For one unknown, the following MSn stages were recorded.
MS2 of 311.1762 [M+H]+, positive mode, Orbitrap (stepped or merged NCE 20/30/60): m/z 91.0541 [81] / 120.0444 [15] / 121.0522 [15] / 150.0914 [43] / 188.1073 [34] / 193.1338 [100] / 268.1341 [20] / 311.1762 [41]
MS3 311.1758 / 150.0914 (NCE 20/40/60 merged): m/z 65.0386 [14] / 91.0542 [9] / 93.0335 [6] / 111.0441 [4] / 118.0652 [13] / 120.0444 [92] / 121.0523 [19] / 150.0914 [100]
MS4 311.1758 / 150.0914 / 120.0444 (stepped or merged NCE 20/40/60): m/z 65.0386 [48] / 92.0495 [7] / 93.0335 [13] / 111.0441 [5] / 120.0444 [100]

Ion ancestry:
C19H23N2O2+, minus C10H11NO gives C9H12NO+, minus C2H6 gives C7H6NO+
Q: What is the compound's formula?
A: C19H22N2O2
Q: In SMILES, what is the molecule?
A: COc1ccccc1N1CCN(C(=O)Cc2ccccc2)CC1
Q: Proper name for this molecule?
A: PTGR2-IN-1
